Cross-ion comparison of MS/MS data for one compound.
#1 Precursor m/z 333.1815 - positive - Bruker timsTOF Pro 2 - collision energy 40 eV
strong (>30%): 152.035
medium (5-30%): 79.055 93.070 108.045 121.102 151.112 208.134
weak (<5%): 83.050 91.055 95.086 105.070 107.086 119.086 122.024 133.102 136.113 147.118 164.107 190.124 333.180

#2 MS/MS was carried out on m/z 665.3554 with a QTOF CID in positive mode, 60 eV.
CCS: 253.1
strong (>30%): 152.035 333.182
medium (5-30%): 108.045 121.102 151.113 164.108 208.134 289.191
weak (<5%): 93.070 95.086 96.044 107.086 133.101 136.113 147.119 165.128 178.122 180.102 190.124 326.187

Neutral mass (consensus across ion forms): 332.1742 from 333.1815 as [M+H]+; 332.1741 from 665.3554 as [2M+H]+
Candidate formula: C18H24N2O4. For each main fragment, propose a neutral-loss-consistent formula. from the [M+H]+ precursor, 152.035 C7H6NO3+; 151.112 C10H15O+; 121.102 C9H13+; 108.045 C6H6NO+; 93.070 C7H9+. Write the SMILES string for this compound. Cn1c(C(=O)O)ccc1C(=O)N1CC2(CCOCC2)C2CCCC21.
